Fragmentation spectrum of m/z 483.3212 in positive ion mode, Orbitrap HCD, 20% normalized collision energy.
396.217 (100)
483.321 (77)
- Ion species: [M]+
- Based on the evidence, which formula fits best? C29H43N2O4+
- Give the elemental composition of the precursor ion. C29H43N2O4+
- Annotate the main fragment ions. 396.217 C24H30NO4+
- Classification: Benzenoids > Benzene and substituted derivatives > Anilides
- Detected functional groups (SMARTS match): ester; amide; quaternary ammonium; benzene ring; long alkyl chain
- Can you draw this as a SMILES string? CCCCCCCCOc1ccccc1C(=O)Nc1ccc(C(=O)OCC[N+](C)(CC)CC)cc1
- What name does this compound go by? Otilonium
